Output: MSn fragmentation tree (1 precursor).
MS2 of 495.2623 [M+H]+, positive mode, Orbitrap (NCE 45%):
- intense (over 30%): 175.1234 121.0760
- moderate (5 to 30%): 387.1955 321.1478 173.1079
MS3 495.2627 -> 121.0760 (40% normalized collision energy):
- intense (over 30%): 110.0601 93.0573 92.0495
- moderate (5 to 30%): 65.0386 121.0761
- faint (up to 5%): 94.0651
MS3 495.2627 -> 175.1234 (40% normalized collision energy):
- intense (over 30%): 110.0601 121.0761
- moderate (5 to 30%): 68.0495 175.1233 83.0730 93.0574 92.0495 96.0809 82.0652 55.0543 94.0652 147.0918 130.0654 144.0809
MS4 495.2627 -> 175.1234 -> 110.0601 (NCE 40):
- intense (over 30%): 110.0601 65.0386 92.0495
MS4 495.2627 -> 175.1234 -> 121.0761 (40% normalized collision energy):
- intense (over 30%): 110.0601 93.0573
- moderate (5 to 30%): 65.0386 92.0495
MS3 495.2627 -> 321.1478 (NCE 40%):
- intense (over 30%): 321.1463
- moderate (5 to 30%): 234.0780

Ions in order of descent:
C28H31N8O+ -(C21H22N6O)-> C7H9N2+
C28H31N8O+ -(C17H16N6O)-> C11H15N2+ -(C4H6)-> C7H9N2+
C28H31N8O+ -(C11H14N2)-> C17H17N6O+
From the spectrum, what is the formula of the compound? C28H30N8O
Can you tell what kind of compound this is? Indoles and derivatives / Indoles
Structure, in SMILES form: c1cncc(CN2CCC(n3ncc4c(N5CCOCC5)nc(-c5ccc6[nH]ccc6c5)nc43)CC2)c1
